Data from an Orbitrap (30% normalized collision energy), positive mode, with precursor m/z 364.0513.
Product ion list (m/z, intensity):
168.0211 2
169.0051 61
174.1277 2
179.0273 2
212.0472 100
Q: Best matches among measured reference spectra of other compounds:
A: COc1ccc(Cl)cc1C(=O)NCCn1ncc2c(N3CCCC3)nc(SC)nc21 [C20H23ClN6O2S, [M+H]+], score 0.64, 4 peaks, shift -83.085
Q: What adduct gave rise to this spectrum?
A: [M+H]+
Q: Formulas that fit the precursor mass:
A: C14H16ClFNO5P (+0.4 ppm), C16H14ClN3O3S (-1.1 ppm), C12H12F2N3O6P (+2.3 ppm), C13H9N5O8 (-3.0 ppm), C17H9F4N3S (-3.6 ppm); 70 CHNOPSFCl formulas within 5 ppm
Q: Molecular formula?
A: C16H14ClN3O3S
Q: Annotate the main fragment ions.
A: 212.0472 C10H11ClNO2+, 169.0051 C8H6ClO2+
Q: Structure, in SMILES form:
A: COc1cc(Cl)ccc1C(=O)NCCn1cnc2ccsc2c1=O
